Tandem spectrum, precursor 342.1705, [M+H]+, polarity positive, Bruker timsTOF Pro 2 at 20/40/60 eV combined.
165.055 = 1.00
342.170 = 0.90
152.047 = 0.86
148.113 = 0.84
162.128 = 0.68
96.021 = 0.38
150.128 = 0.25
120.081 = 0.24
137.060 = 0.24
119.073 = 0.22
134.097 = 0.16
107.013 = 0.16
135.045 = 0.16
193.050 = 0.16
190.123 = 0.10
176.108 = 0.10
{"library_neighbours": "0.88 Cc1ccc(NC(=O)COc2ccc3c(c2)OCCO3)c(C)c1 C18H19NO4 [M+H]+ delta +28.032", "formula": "C20H23NO4", "smiles": "CCc1cccc(CC)c1NC(=O)COc1ccc2c(c1)OCCO2", "name": "N-(2,6-diethylphenyl)-2-(2,3-dihydro-1,4-benzodioxin-6-yloxy)acetamide"}
